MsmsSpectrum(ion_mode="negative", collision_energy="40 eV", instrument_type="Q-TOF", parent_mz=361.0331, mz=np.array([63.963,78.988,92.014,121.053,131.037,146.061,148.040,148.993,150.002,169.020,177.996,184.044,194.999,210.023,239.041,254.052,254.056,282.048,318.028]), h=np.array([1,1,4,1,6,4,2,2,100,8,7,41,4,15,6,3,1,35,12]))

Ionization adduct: [M-H]-. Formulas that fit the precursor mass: C9H20ClN4O3PS2 (+0.2 ppm), C24H10O2S (+0.6 ppm), C16H14N2O4S2 (+2.4 ppm), C10H17Cl2FN4O3S (+5.9 ppm), C11H9ClF6N4O (+9.6 ppm); 164 CHNOPSFCl formulas within 10 ppm. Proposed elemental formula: C16H14N2O4S2. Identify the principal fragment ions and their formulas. 282.048 C15H10N2O2S-, 184.044 C8H10NO2S-, 150.002 C7H4NOS-. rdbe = 11. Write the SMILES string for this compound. Cc1cc(NC(=O)c2csc(-c3ccoc3)n2)ccc1S(C)(=O)=O.
